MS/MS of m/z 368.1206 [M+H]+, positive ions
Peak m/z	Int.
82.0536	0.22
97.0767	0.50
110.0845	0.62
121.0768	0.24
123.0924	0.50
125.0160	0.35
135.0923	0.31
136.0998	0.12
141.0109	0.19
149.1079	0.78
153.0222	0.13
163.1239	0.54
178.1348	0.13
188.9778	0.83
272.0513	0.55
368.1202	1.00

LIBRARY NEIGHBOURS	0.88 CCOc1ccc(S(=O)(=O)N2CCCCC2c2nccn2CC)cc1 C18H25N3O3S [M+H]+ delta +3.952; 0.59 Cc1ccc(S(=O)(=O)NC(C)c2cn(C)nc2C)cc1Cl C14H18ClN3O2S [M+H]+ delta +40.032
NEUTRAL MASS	367.1121
FORMULA	C17H22ClN3O2S
FRAGMENTS	272.0513 C12H15ClNO2S+, 188.9778 C7H6ClO2S+, 163.1239 C10H15N2+, 149.1079 C9H13N2+, 125.0160 C7H6Cl+, 123.0924 C7H11N2+, 110.0845 C6H10N2+, 97.0767 C5H9N2+
SMILES	C1CCC(c2nccn2CC)N(S(=O)(=O)c2ccc(C)cc2Cl)C1
NAME	1-(2-chloro-4-methylbenzenesulfonyl)-2-(1-ethyl-1H-imidazol-2-yl)piperidine
INSTRUMENT	Bruker timsTOF Pro 2
COLLISION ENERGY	40 eV
CCS	178.6
